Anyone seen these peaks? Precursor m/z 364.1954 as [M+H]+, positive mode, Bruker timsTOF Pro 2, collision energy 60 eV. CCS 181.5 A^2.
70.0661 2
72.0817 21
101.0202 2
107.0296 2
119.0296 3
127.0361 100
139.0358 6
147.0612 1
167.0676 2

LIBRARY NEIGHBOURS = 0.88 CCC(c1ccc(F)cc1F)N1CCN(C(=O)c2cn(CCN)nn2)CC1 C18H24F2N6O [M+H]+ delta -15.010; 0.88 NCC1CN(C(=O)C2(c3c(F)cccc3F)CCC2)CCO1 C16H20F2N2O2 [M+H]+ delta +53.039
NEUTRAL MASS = 363.1871
CANDIDATE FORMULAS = C18H23F2N5O (+2.9 ppm), C13H29F3N3O3P (-4.8 ppm), C17H25N5O4 (-7.0 ppm), C11H28F2N5O4P (+9.4 ppm); 37 CHNOPSFCl formulas within 10 ppm
FORMULA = C18H23F2N5O
GROUPS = tertiary amine, urea, benzene ring, pyrazole, aryl fluoride
SMILES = C(Cn1ccc(NC(=O)NC2(c3c(F)cccc3F)CCC2)n1)N(C)C
